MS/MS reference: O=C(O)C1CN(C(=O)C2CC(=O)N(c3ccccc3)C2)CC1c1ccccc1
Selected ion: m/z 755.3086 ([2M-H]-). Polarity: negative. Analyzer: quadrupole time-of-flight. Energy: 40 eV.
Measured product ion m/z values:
m/z,Intensity,annotation
377.151,1.000,C22H21N2O4-
228.104,0.232,C14H14NO2-
Ion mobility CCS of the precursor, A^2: 272.7
